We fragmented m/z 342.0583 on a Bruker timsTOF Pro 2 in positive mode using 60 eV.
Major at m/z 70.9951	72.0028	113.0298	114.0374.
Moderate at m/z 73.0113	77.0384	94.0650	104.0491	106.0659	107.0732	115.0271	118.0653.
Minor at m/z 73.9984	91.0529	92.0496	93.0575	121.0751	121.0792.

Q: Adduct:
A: [M+H]+
Q: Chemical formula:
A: C13H15N3O4S2
Q: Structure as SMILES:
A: Cc1nc(C)c(S(=O)(=O)Nc2c(C)ccc([N+](=O)[O-])c2C)s1
